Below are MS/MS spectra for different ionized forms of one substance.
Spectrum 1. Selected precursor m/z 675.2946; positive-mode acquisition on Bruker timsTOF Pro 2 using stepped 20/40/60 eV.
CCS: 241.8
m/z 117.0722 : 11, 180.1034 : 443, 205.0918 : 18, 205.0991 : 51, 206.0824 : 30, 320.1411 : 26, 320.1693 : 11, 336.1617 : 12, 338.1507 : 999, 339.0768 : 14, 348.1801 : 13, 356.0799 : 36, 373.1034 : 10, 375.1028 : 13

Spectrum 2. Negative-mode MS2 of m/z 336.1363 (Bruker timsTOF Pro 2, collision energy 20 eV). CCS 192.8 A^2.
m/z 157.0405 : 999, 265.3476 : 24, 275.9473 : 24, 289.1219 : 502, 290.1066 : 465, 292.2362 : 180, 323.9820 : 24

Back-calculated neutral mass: 337.1437 from 675.2946 as [2M+H]+, 337.1436 from 336.1363 as [M-H]-.
1. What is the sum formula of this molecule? C19H19N3O3
2. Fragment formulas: from the [M-H]- precursor, 290.1066 C18H14N2O2-, 289.1219 C18H15N3O-, 157.0405 C9H5N2O-
3. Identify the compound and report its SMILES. N#Cc1cccc(CNC(=O)N2CCOC(c3cccc(O)c3)C2)c1
